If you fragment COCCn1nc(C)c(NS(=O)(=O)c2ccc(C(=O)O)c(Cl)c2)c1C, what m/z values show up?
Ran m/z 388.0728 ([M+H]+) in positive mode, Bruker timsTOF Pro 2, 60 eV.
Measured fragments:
69.046:26 83.061:51 95.061:12[C5H7N2+] 96.069:11[C5H8N2+] 97.077:37[C5H9N2+] 107.061:23[C6H7N2+] 122.073:19 124.088:100[C6H10N3+]
CCS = 186.7
